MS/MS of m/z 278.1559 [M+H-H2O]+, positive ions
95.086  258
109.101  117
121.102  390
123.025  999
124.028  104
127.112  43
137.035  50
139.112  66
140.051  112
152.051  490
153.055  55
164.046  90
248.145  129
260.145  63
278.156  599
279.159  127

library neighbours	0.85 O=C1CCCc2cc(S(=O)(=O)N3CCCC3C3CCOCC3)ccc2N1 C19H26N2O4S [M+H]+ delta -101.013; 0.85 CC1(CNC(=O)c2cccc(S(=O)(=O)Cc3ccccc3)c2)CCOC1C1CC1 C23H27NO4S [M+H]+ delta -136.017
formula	C16H22FNO3
fragments	248.145 C15H19FNO+, 152.051 C8H7FNO+, 140.051 C7H7FNO+, 139.112 C9H15O+, 123.025 C7H4FO+, 121.102 C9H13+, 109.101 C8H13+, 95.086 C7H11+
neutral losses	CH2O (formaldehyde) to 248.145
groups	amide, alcohol, benzene ring, aryl fluoride
smiles	CC(C)(CNC(=O)c1cccc(F)c1)C1(O)CCOCC1
instrument	Bruker timsTOF Pro 2
collision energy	20 eV
ccs	161.5
